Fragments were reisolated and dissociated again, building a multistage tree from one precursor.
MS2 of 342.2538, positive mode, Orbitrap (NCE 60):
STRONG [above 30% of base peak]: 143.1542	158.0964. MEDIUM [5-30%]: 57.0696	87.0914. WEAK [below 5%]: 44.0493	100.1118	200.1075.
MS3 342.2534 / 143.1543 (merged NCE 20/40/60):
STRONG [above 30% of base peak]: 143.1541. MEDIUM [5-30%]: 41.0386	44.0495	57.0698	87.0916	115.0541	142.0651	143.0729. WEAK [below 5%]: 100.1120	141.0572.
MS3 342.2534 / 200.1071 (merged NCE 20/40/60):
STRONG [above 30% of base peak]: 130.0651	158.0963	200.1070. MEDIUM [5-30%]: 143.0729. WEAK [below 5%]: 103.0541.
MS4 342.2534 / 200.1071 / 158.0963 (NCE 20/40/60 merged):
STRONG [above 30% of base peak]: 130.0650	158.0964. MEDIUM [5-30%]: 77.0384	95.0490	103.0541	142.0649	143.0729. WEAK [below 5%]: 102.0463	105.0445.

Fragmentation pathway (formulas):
C21H32N3O+, minus C13H13NO gives C8H19N2+
C21H32N3O+, minus C8H18N2 gives C13H14NO+, minus C2H2O gives C11H12N+
1. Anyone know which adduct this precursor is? [M+H]+
2. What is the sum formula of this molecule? C21H31N3O
3. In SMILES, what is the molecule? CCn1ccc2ccc(CCC(=O)N3CCN(CC(C)C)CC3)cc21
4. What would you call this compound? 3-(1-ETHYL-1H-INDOL-6-YL)-1-[4-(2-METHYLPROPYL)PIPERAZIN-1-YL]PROPAN-1-ONE
